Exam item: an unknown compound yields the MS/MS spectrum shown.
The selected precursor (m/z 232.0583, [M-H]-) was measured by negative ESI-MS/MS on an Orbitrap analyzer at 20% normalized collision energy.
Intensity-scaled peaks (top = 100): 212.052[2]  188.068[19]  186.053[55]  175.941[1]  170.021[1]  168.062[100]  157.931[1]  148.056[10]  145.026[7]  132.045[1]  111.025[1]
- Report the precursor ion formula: C10H9F3NO2-
- Can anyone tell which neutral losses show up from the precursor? CO2 (carbon dioxide) to 188.068, CH2O2 (formic acid (or H2O + CO)) to 186.053
- Deduce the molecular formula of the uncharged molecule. C10H10F3NO2
- How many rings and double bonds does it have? 5
- SMILES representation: FC(F)(F)c1ccc(C(NC)C(=O)O)cc1
